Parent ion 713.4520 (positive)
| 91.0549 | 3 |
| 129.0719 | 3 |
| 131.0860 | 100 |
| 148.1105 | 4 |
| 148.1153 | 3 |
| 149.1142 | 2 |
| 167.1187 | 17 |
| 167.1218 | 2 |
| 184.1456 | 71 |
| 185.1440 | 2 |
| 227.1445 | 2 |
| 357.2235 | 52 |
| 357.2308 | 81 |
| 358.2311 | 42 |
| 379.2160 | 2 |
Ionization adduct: [2M+H]+
Give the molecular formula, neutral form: C20H28N4O2
Write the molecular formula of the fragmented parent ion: C40H57N8O4+
Which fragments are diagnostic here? 91.0549 = benzyl/tropylium
Output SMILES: CC(C)(C)c1nc(C(C)(C)NC(=O)NC(c2ccccc2)C2CC2)no1
Which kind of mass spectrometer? Bruker timsTOF Pro 2
CE: 20/40/60 eV combined
Collision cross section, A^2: 272.2
